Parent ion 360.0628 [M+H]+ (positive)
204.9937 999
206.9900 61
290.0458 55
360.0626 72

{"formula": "C14H12F3N3O3S", "precursor_ion": "C14H13F3N3O3S+", "fragments": "290.0458 C12H11F3NO2S+; 204.9937 C8H4F3OS+", "name": "3-(1,2,4-oxadiazol-3-yl)-4-{4-[(trifluoromethyl)sulfanyl]benzoyl}morpholine", "smiles": "FC(F)(F)Sc1ccc(C(=O)N2CCOCC2c2ncon2)cc1", "instrument": "Bruker timsTOF Pro 2", "collision_energy": "20 eV", "ccs": "175.6"}
